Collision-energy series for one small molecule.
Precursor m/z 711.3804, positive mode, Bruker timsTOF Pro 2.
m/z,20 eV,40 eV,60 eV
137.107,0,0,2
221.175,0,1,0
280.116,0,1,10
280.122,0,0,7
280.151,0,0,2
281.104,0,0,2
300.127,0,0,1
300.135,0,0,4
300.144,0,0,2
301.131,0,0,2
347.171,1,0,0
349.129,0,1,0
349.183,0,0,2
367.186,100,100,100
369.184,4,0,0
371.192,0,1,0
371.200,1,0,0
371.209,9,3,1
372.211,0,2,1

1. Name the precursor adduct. [2M+Na]+
2. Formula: C17H24N6O2
3. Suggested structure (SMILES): n1cnc(N2CCCC(O)(CC(=O)N(C)C)C2)c2ncn(C3CC3)c12
